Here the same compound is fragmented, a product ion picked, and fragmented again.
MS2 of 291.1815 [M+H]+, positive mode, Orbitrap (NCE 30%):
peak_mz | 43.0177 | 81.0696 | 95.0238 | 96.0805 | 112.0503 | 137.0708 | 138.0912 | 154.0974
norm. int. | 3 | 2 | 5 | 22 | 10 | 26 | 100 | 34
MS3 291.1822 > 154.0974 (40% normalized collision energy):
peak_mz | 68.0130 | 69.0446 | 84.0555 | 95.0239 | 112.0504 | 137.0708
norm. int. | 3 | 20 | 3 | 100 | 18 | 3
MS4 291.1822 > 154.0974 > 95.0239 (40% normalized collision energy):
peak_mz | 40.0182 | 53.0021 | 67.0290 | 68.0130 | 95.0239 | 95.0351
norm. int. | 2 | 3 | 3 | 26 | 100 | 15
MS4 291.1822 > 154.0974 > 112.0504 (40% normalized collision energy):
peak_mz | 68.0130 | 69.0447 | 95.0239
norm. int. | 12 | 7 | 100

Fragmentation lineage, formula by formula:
C15H23N4O2+ -(C8H11NO)-> C7H12N3O+ -(C3H9N)-> C4H3N2O+
C15H23N4O2+ -(C8H11NO)-> C7H12N3O+ -(C3H6)-> C4H6N3O+
Formula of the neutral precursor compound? C15H22N4O2. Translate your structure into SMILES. Cc1noc(C)c1C(C)(C)NC(=O)c1cnn(C(C)C)c1.
